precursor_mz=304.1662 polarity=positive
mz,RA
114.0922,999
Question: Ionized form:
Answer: [M+H]+
Question: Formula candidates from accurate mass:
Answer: C16H21N3O3 (+2.1 ppm), C13H25ClF3NO (+4.1 ppm), C14H18FN7 (-6.1 ppm), C16H21F4N (-6.9 ppm), C9H18FN9O2 (+7.2 ppm); 20 CHNOPSFCl formulas within 10 ppm
Question: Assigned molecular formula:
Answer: C16H21N3O3
Question: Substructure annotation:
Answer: methoxy, tertiary amine, benzene ring, morpholine
Question: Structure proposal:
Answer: COc1cc(-c2noc(CN3CCOC(C)C3)n2)ccc1C
Question: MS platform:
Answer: Bruker timsTOF Pro 2
Question: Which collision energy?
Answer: 20 eV
Question: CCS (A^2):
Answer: 180.2
